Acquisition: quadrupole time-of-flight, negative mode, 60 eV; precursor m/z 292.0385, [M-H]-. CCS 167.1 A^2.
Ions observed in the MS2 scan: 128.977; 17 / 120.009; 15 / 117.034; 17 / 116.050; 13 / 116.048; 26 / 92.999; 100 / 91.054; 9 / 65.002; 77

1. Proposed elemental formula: C14H12ClNO4
2. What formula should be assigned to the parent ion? C14H11ClNO4-
3. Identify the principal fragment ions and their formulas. 128.977 C5H2ClO2-, 92.999 C5HO2-, 65.002 C4HO-
4. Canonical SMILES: O=C(NC(Cc1ccccc1)C(=O)O)c1ccc(Cl)o1
